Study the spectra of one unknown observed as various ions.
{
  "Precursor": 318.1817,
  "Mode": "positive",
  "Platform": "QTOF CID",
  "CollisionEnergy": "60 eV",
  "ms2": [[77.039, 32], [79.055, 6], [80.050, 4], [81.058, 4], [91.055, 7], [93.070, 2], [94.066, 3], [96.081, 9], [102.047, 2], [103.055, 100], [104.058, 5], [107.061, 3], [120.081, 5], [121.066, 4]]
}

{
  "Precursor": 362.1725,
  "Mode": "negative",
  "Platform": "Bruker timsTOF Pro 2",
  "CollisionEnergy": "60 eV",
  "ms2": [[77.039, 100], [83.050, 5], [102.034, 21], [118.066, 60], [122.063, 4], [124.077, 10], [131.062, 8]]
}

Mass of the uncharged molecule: 317.1744 from 318.1817 as [M+H]+, 317.1743 from 362.1725 as [M+HCOO]-.
{"formula": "C17H23N3O3", "fragments": "from the [M+H]+ precursor, 103.055 C8H7+; 96.081 C6H10N+; 91.055 C7H7+; 79.055 C6H7+; 77.039 C6H5+", "name": "3-[2-(3,5-dimethyl-1,2-oxazol-4-yl)propyl]-1-(2-hydroxy-1-phenylethyl)urea", "smiles": "C(=O)(NCC(C)c1c(C)noc1C)NC(CO)c1ccccc1"}
